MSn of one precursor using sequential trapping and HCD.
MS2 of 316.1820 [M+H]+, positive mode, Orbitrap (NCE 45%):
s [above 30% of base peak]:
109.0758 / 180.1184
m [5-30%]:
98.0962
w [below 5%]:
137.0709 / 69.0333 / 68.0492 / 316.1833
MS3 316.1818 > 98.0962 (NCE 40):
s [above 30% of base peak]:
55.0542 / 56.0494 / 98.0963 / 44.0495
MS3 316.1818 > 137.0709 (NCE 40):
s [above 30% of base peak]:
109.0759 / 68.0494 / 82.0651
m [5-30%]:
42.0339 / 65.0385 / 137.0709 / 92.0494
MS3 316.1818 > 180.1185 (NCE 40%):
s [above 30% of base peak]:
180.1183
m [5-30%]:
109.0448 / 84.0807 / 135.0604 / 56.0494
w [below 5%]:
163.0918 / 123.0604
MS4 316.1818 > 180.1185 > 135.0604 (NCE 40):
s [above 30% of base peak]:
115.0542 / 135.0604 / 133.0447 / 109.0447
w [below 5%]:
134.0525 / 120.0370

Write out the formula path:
C18H23FN3O+ -(C12H11FN2O)-> C6H12N+
C18H23FN3O+ -(C11H14FN)-> C7H9N2O+
C18H23FN3O+ -(C7H8N2O)-> C11H15FN+ -(C2H7N)-> C9H8F+
formula: C18H22FN3O
smiles: Cc1n[nH]c(C)c1CC(=O)N1CCC(c2ccccc2F)CC1
